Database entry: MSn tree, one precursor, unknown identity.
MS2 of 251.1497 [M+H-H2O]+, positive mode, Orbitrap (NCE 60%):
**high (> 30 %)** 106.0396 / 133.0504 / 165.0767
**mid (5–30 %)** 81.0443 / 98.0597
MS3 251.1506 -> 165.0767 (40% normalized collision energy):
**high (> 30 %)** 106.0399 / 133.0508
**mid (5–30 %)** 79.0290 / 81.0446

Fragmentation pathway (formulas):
C12H19N4O2+ -(C5H10O)-> C7H9N4O+
Empirical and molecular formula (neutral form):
C12H20N4O3
Enter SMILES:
COCc1ccnc(NC(=O)NC(CO)C(C)C)n1
